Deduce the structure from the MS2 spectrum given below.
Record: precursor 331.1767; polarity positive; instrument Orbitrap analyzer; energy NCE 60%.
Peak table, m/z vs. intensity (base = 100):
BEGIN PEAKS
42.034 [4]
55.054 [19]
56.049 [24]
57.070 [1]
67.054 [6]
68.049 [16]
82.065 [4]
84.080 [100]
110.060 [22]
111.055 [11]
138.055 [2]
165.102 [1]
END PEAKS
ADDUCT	[M+H]+
FORMULA	C17H22N4O3
SMILES	Cc1ccc(OCC2CCN(C(=O)Cc3c(C)noc3C)C2)nn1
